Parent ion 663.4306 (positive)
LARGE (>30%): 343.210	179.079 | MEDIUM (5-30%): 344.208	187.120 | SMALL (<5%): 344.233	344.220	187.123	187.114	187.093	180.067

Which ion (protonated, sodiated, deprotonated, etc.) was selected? [2M+Na]+. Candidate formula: C17H28N4O2. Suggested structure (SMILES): CC(C)C(=O)NCCNC(=O)NC(CN(C)C)c1ccccc1. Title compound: N-[2-({[2-(dimethylamino)-1-phenylethyl]carbamoyl}amino)ethyl]-2-methylpropanamide. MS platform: Bruker timsTOF Pro 2. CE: 40 eV. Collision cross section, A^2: 265.1.
